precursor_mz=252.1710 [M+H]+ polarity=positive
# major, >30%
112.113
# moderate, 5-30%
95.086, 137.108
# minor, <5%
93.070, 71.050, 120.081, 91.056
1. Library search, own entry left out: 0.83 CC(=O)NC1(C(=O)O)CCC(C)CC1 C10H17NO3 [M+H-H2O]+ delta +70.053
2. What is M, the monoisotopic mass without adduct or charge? 251.1634
3. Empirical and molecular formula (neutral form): C13H21N3O2
4. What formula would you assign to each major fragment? 137.108 C8H13N2+; 112.113 C7H14N+; 95.086 C7H11+; 93.070 C7H9+
5. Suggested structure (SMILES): C1CCCCC(N)(c2noc(C3CCCO3)n2)C1
6. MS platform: Bruker timsTOF Pro 2
7. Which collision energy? 40 eV
8. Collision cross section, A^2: 165.6
